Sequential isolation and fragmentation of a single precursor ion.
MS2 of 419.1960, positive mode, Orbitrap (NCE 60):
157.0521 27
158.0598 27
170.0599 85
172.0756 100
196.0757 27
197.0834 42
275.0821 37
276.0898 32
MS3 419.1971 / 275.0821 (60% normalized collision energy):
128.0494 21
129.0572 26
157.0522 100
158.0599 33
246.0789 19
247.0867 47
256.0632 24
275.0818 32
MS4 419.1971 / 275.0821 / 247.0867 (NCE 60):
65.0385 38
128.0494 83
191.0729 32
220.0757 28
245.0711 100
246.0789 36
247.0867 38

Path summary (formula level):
C25H27N2O4+, minus C8H16O2 gives C17H11N2O2+, minus CO gives C16H11N2O+
adduct: [M+H]+
formula: C25H26N2O4
name: CY2
smiles: CCN1C(=CC=Cc2oc3ccccc3[n+]2CCCCCC(=O)[O-])Oc2ccccc21
